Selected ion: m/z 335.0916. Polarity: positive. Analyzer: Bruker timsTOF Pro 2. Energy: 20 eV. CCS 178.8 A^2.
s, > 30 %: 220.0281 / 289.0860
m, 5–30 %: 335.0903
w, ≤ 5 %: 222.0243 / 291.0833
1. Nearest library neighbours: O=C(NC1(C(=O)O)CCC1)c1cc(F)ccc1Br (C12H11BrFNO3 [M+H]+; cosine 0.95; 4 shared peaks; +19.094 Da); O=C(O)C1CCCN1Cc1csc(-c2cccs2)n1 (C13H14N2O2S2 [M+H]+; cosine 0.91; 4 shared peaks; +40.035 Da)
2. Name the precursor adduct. [M+H]+
3. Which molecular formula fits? C15H15ClN4O3
4. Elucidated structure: Cc1nn(-c2cccc(Cl)c2)nc1C(=O)N1CCCC1C(=O)O
